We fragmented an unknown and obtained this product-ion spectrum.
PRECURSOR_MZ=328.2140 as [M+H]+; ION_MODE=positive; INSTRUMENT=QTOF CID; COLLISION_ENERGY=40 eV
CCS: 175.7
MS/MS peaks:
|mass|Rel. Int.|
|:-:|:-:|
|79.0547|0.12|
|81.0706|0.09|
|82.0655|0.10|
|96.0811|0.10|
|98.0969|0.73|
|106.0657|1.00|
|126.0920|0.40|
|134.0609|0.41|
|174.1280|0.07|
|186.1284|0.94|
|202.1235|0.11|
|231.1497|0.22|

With [M+H]+ as the ion type, we get M = 328.2140 - 1.0073 = 327.2067.
We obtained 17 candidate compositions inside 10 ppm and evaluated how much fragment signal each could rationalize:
C15H26FN5O2 -1.0 ppm, 70%
C18H25N5O +2.5 ppm, 100%
C16H30N3O2P -2.6 ppm, 70%
C17H29NO5 +6.6 ppm, 59%
C15H29N5OS -7.8 ppm, 70%
We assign C18H25N5O, which fits the MS/MS peaks best (+2.5 ppm; RDBE = 9).
With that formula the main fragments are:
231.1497 C14H19N2O+, loss of C4H7N3
186.1284 C13H16N+, loss of C5H10N4O
134.0609 C8H8NO+, loss of C10H18N4
126.0920 C7H12NO+, loss of C11H14N4
106.0657 C7H8N+, loss of C11H18N4O
98.0969 C6H12N+, loss of C12H14N4O
79.0547 C6H7+, loss of C12H19N5O
Putative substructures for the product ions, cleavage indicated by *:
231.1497 *CC1CCCCN1C(C(N)=O)c1ccccc1
186.1284 *CC1CCCCN1C(*)c1ccccc1
134.0609 *C(C(N)=O)c1ccccc1
98.0969 *CC1CCCCN1*
Candidate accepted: Cc1nc(C)n(CC2CCCCN2C(C(N)=O)c2ccccc2)n1, C18H25N5O.
